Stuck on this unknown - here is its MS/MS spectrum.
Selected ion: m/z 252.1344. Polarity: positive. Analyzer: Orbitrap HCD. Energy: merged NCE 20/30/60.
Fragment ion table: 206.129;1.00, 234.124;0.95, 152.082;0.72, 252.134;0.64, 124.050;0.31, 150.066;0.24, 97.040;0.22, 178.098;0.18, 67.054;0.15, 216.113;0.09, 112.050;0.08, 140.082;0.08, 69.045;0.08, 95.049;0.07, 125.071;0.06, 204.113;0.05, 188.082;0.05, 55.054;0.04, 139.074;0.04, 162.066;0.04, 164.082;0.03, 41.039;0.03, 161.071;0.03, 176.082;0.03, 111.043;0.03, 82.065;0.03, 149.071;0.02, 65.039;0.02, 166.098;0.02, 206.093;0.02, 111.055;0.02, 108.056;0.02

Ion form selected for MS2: [M+H]+
Formula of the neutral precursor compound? C12H17N3O3
Q: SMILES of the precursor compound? CCn1ccnc(N2CCC(C(=O)O)CC2)c1=O
